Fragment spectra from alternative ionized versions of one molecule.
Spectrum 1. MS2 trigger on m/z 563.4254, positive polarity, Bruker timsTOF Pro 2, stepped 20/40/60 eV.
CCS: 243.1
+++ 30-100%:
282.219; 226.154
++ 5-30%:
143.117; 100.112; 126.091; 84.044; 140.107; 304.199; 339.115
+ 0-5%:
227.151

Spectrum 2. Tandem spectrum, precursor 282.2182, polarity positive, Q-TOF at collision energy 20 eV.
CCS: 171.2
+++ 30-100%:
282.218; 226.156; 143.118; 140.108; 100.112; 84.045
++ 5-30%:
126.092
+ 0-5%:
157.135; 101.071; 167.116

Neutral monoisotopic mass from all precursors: 281.2091 from 563.4254 as [2M+H]+, 281.2109 from 282.2182 as [M+H]+.
What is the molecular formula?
C15H27N3O2
Identify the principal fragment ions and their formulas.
from the [M+H]+ precursor, 226.156 C11H20N3O2+, 143.118 C7H15N2O+, 140.108 C8H14NO+, 100.112 C6H14N+, 84.045 C4H6NO+
Structure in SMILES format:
C=C(C)CN(CC)C(=O)NC1CC(=O)N(C(C)(C)C)C1
